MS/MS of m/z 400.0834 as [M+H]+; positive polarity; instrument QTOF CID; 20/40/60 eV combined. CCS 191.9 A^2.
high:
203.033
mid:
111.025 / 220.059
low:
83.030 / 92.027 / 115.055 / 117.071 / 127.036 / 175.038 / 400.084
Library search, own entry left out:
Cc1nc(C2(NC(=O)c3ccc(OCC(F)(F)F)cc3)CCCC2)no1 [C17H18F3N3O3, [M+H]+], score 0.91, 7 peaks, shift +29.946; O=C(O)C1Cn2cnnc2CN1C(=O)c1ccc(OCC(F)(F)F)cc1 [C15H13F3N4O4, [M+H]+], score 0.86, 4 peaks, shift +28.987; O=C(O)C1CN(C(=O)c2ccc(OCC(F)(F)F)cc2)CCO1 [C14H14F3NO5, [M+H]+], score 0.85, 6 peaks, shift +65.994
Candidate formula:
C18H16F3NO4S
What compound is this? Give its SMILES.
O=C(NC1CS(=O)(=O)Cc2ccccc21)c1ccc(OCC(F)(F)F)cc1
